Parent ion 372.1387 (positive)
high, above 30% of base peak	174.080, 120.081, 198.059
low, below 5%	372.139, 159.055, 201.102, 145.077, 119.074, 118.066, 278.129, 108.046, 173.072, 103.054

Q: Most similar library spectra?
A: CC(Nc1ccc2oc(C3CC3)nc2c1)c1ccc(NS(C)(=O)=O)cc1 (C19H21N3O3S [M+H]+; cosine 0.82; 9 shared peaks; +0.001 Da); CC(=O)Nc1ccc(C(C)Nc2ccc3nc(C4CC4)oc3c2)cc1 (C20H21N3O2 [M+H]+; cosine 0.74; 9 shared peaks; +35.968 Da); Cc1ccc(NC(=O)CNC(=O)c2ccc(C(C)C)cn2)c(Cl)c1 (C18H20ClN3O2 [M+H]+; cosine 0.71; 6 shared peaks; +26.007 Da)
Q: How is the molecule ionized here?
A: [M+H]+
Q: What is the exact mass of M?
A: 371.1304
Q: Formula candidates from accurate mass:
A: C19H19ClFN5 (+0.3 ppm), C19H21N3O3S (+2.9 ppm), C11H17N9O6 (+3.4 ppm), C14H21F4N3O2S (+6.4 ppm), C16H23Cl2N5O (+9.3 ppm); 93 CHNOPSFCl formulas within 10 ppm
Q: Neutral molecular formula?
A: C19H21N3O3S
Q: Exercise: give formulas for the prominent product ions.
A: 198.059 C9H12NO2S+; 174.080 C10H10N2O+; 120.081 C8H10N+
Q: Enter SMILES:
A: CC(Nc1ccc2nc(C3CC3)oc2c1)c1ccc(NS(C)(=O)=O)cc1
Q: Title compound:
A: N-(4-{1-[(2-cyclopropyl-1,3-benzoxazol-6-yl)amino]ethyl}phenyl)methanesulfonamide
Q: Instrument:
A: Bruker timsTOF Pro 2
Q: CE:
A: 40 eV
Q: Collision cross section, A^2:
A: 252.1
